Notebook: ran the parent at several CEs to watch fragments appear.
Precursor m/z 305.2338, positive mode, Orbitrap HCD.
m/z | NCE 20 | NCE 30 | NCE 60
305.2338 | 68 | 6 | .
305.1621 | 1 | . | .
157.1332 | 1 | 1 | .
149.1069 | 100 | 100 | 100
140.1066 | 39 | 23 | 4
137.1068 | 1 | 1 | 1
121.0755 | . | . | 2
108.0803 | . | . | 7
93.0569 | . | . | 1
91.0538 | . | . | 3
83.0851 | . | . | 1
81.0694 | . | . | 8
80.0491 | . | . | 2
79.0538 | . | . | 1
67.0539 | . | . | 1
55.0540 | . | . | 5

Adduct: [M+H]+
Fragments: 149.1069 C9H13N2+; 140.1066 C8H14NO+
Formula: C17H28N4O
Smiles: Cc1nc(CNC(=O)C2CCN(C)C(C)C2)c2n1CCCC2
